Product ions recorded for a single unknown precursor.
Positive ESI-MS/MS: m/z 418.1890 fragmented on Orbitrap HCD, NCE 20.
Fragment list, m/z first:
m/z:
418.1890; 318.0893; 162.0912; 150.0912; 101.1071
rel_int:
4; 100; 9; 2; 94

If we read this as [M+H]+, the neutral should be 418.1890 - 1.0073 = 417.1817 Da.
There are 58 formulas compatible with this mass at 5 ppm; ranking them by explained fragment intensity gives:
C21H28N3O4P 0.0 ppm, 100%
C22H28ClN3O3 -0.5 ppm, 100%
C20H24FN5O4 +1.2 ppm, 100%
C17H25F2N5O5 -1.6 ppm, 100%
Although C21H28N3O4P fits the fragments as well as C22H28ClN3O3 does, the formula is C22H28ClN3O3 (-0.5 ppm, RDBE 10).
Fragment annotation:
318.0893 C17H17ClNO3+, loss of C5H12N2
162.0912 C10H12NO+, loss of C12H17ClN2O2
101.1071 C5H13N2+, loss of C17H16ClNO3
Hence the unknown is COc1ccc(C(CNC(=O)COc2ccc(Cl)cc2)N2CCN(C)CC2)cc1, corresponding to C22H28ClN3O3.
